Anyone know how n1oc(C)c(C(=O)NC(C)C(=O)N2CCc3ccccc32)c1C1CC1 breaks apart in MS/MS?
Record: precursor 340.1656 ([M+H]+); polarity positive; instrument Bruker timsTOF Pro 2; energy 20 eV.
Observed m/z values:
{125.132, 20} {135.116, 100} {150.056, 67}[C8H8NO2+] {193.099, 74} {340.171, 86}[C19H22N3O3+]
Ion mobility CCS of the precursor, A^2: 194.2
